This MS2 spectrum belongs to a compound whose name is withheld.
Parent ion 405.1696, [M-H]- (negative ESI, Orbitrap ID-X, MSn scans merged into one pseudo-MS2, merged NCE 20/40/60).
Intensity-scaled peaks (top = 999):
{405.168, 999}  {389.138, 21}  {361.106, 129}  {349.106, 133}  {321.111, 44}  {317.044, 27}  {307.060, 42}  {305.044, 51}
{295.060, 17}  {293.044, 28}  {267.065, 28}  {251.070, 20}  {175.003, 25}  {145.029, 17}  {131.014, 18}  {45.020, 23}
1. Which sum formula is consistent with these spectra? C25H26O5
2. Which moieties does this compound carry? phenol, benzene ring, prenyl
3. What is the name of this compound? isolupalbigenin
4. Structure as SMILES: c1(=O)c(-c2ccc(O)c(CC=C(C)C)c2)coc2c(CC=C(C)C)c(O)cc(O)c12
